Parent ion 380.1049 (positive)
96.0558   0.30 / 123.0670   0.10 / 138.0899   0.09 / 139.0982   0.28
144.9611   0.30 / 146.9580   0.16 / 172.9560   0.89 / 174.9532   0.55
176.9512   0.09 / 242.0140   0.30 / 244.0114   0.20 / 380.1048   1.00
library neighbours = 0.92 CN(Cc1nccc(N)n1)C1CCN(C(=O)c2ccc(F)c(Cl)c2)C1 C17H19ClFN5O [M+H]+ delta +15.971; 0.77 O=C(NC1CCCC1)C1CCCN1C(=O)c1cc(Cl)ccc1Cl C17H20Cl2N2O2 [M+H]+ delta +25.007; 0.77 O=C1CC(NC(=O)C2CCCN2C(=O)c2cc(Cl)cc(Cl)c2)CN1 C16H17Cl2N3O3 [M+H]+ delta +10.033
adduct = [M+H]+
candidate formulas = C11H16F2N7O4P (+1.8 ppm), C17H19Cl2N5O (+2.5 ppm), C13H19F2N5O2S2 (+7.4 ppm), C16H10FN9O2 (+9.2 ppm); 140 CHNOPSFCl formulas within 10 ppm
formula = C17H19Cl2N5O
fragments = 242.0140 C11H10Cl2NO+, 172.9560 C7H3Cl2O+, 144.9611 C6H3Cl2+, 139.0982 C6H11N4+, 123.0670 C5H7N4+, 96.0558 C4H6N3+
smiles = CN(Cc1nccc(N)n1)C1CCN(C(=O)c2cc(Cl)cc(Cl)c2)C1
instrument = Bruker timsTOF Pro 2
collision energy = stepped 20/40/60 eV
ccs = 188.7
